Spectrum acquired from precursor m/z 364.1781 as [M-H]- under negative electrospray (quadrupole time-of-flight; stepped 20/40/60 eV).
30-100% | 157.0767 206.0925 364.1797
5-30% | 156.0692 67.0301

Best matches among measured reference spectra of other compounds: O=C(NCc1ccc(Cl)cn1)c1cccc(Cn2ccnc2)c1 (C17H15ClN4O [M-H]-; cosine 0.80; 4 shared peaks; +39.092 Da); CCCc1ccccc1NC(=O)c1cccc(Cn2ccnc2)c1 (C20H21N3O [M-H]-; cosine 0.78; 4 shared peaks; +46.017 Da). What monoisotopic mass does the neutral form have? 365.1852. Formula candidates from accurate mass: C13H28F4N3O2P (-0.4 ppm), C20H23N5O2 (+0.6 ppm), C12H24F5N5O2 (+1.0 ppm), C16H28FNO7 (+1.1 ppm), C10H26F3N7O2S (+9.0 ppm); 40 CHNOPSFCl formulas within 10 ppm. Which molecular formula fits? C20H23N5O2. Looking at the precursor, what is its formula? C20H22N5O2-. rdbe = 12. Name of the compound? rac-N-[(1R,2R)-2-hydroxy-4-[(1H-imidazol-1-yl)methyl]cyclopentyl]-2-[4-(1H-imidazol-1-yl)phenyl]acetamide. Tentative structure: O=C(Cc1ccc(-n2ccnc2)cc1)NC1CC(Cn2ccnc2)CC1O.
